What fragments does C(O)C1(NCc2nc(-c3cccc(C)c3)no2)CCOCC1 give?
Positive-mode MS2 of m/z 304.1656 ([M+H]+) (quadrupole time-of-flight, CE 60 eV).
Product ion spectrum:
|| Peak || Product m/z || I(rel) || assignment ||
|| 1 || 77.039 || 119 || C6H5+ ||
|| 2 || 79.054 || 73 || C6H7+ ||
|| 3 || 82.064 || 33 || C5H8N+ ||
|| 4 || 85.064 || 37 || C5H9O+ ||
|| 5 || 91.054 || 999 || C7H7+ ||
|| 6 || 106.065 || 69 || C7H8N+ ||
|| 7 || 116.049 || 48 ||  ||
|| 8 || 118.053 || 106 || C7H6N2+ ||
|| 9 || 118.066 || 81 ||  ||
|| 10 || 118.075 || 37 ||  ||
|| 11 || 133.076 || 486 || C8H9N2+ ||
Collision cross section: 179.0
